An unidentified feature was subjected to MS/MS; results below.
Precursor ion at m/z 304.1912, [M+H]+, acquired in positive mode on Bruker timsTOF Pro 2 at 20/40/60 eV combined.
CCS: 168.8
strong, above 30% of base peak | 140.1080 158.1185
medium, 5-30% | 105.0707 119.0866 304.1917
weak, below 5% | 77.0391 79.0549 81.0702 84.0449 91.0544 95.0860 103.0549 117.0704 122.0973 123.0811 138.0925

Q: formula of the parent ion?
C18H26NO3+
Assign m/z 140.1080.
C8H14NO+
Which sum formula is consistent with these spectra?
C18H25NO3
Determine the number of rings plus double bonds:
7
Deduced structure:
Cc1ccc(CCC(=O)N2CCCCC2CCC(=O)O)cc1
Compound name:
3-{1-[3-(4-methylphenyl)propanoyl]piperidin-2-yl}propanoic acid
